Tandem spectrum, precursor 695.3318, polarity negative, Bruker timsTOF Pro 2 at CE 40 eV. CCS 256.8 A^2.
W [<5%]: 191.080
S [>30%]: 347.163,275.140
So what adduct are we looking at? [2M-H]-. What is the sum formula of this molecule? C18H24N2O5. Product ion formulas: 347.163 C18H23N2O5-; 275.140 C15H19N2O3-. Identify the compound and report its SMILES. CC(=O)NCc1ccc(C(=O)N(CCC(=O)O)CC2CCCO2)cc1.
